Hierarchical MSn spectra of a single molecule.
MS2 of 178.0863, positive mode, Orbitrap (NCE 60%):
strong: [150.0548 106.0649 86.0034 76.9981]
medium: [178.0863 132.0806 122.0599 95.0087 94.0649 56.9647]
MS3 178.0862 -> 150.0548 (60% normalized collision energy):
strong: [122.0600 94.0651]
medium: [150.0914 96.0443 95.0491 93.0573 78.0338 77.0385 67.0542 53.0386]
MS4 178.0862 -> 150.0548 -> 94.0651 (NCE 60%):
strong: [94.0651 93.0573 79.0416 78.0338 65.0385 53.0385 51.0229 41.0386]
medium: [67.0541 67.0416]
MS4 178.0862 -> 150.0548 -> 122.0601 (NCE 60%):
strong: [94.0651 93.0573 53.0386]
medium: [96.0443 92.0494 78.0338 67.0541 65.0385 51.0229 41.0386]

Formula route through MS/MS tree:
C10H12NO2+ -(C2H4)-> C8H8NO2+ -(C2O2)-> C6H8N+
C10H12NO2+ -(C2H4)-> C8H8NO2+ -(CO)-> C7H8NO+
Q: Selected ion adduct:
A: [M+H]+
Q: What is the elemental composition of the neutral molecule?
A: C10H11NO2
Q: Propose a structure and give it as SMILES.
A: O=C(O)c1ccnc2c1CCCC2
